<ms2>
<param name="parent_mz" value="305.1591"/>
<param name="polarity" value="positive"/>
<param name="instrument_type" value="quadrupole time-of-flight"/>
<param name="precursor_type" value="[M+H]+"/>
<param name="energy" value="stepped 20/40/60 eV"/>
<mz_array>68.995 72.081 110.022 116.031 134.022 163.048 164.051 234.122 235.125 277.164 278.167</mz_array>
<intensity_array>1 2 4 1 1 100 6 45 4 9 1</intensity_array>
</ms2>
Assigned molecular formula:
C13H19F3N4O
Which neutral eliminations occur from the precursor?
CO (carbon monoxide) to 277.164
Structure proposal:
CCC1C(=O)NCCCN1Cc1cc(C(F)(F)F)nn1C
Substance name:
(3R)-3-ethyl-4-{[1-methyl-3-(trifluoromethyl)-1H-pyrazol-5-yl]methyl}-1,4-diazepan-2-one
